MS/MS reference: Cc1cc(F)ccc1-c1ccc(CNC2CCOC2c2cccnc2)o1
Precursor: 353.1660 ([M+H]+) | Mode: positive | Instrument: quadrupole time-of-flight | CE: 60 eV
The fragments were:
80.050 3
92.050 11 C6H6N+
93.058 9 C6H7N+
108.044 5 C6H6NO+
109.046 7 C7H6F+
110.061 28
118.066 5
120.081 2
133.045 6 C9H6F+
137.040 9
141.071 4
145.046 6 C10H6F+
146.053 100 C10H7F+
159.061 5 C11H8F+
161.077 4 C11H10F+
187.055 3 C12H8FO+
189.072 44 C12H10FO+
